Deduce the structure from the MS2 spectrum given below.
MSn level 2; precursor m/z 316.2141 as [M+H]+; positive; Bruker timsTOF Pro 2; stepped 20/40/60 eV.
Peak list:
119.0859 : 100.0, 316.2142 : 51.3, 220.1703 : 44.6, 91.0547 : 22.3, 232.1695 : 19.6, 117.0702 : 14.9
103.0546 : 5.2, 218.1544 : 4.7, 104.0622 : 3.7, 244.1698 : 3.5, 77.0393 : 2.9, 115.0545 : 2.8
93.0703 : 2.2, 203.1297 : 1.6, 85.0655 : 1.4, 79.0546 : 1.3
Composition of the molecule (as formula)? C17H25N5O. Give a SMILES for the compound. O1CCCC1CN(CCc1ccc(C)cc1)Cc1nnn(C)n1. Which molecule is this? [(2-methyl-2H-1,2,3,4-tetrazol-5-yl)methyl][2-(4-methylphenyl)ethyl][(oxolan-2-yl)methyl]amine.
